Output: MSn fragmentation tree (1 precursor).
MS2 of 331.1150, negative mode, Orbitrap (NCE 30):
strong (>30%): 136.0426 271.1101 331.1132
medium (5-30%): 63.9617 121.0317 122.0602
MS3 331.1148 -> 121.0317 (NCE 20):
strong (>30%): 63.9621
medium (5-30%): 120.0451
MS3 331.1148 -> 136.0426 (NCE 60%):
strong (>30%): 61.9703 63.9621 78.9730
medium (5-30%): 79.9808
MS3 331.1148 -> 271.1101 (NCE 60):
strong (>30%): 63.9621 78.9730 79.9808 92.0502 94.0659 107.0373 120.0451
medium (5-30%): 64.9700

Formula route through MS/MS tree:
C14H23N2O3S2- -(C2H4S)-> C12H19N2O3S-
{"adduct": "[M-H]-", "formula": "C14H24N2O3S2", "smiles": "CC(C)CS(=O)(=O)NCC(c1ccoc1)N1CCSCC1"}
